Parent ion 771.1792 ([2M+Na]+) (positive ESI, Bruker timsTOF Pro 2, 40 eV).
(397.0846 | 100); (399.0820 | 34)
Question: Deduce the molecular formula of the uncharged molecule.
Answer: C18H16ClFN4O2
Question: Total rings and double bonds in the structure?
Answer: 12
